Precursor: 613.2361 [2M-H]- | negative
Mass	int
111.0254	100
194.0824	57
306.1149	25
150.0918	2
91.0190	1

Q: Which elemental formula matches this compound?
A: C16H18FNO4
Q: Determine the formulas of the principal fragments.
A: 306.1149 C16H17FNO4-; 194.0824 C10H12NO3-; 111.0254 C6H4FO-
Q: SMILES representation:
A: C(=O)(C1CC1C(=O)O)N1CCC(Oc2ccc(F)cc2)CC1
Q: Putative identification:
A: 2-[4-(4-fluorophenoxy)piperidine-1-carbonyl]cyclopropane-1-carboxylic acid
Q: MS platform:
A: Bruker timsTOF Pro 2
Q: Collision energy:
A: 60 eV
Q: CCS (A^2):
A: 236.3
